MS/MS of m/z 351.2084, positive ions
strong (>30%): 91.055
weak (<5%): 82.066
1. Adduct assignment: [M+H]+
2. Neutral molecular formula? C19H27FN2O3
3. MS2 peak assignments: 91.055 C4H8FO+
4. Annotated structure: c1ccccc1COC1CC(NC(=O)N2CCC(F)(CO)C2)C1(C)C
5. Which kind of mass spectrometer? Bruker timsTOF Pro 2
6. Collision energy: 60 eV
7. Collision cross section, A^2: 192.4
